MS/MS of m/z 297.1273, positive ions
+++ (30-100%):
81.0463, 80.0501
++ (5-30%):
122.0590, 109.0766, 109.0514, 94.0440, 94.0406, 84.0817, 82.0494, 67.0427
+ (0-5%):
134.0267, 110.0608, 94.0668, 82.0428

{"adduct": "[M+H-CH3OH]+", "formula": "C15H24N2O4S", "fragments": "109.0514 C6H7NO+; 80.0501 C5H6N+; 67.0427 C4H5N+", "smiles": "COCc1ccc(CNC2CCN(S(=O)(=O)C3CC3)CC2)o1", "name": "1-(cyclopropanesulfonyl)-N-{[5-(methoxymethyl)furan-2-yl]methyl}piperidin-4-amine", "instrument": "Bruker timsTOF Pro 2", "collision_energy": "60 eV"}
